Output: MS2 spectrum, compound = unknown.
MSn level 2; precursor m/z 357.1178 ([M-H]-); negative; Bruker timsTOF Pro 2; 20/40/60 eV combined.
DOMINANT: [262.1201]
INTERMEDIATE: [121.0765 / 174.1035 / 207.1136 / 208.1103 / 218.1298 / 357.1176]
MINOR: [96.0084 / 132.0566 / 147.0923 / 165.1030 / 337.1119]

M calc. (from [M-H]-): 357.1178 + 1.0073 = 358.1251 Da
Of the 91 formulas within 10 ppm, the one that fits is C15H17F3N4O3 (-0.6 ppm, RDBE 8).
Peak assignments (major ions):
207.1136 C11H15N2O2-, loss of C4HF3N2O
174.1035 C10H12N3-, loss of C5H4F3NO3
165.1030 C9H13N2O-, loss of C6H3F3N2O2
132.0566 C7H6N3-, loss of C8H10F3NO3
121.0765 C7H9N2-, loss of C8H7F3N2O3
Bond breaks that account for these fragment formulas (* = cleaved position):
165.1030 *c1c2c(nn1C)C(C)OC(C)C2
In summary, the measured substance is CC1Cc2c(nn(C)c2C(=O)NCc2cc(C(F)(F)F)no2)C(C)O1, of composition C15H17F3N4O3.
